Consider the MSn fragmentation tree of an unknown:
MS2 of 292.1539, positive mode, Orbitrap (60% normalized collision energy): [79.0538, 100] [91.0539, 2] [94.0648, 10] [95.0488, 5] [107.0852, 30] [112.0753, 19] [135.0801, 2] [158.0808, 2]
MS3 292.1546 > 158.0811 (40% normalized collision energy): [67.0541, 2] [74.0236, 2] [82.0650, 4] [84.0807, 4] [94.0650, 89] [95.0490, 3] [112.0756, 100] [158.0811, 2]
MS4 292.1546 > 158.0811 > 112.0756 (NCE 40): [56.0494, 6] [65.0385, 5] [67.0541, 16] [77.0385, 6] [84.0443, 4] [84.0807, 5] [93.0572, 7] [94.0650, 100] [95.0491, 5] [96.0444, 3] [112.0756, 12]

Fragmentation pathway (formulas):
C16H22NO4+ -(C9H10O)-> C7H12NO3+ -(CH2O2)-> C6H10NO+
- So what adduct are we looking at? [M+H]+
- Formula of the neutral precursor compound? C16H21NO4
- Identify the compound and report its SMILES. C1CC2C(CC(C(=O)O)N2C(=O)C2CC3C=CC2CC3)O1
